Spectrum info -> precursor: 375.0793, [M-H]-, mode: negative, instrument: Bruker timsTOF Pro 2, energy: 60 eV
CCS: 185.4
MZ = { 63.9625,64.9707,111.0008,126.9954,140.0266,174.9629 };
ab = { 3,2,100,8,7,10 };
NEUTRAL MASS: 376.0860
PRECURSOR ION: C15H20ClN2O5S-
FRAGMENTS: 174.9629 C6H4ClO2S-; 126.9954 C6H4ClO-; 111.0008 C6H4Cl-; 63.9625 O2S-
FORMULA: C15H21ClN2O5S
RDBE: 6
GROUPS: carboxylic acid; methoxy; tertiary amine; sulfonamide; benzene ring; pyrrolidine; aryl chloride
SMILES: COC1CC(CN(C)S(=O)(=O)c2ccc(C(=O)O)cc2Cl)N(C)C1
